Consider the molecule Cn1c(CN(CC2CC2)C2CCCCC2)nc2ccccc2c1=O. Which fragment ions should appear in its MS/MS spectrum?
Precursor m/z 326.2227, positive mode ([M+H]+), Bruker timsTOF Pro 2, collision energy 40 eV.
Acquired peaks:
# high, over 30%
166.159
# mid, 5 to 30%
83.087	84.082	112.113
# low, up to 5%
161.072
CCS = 183.5
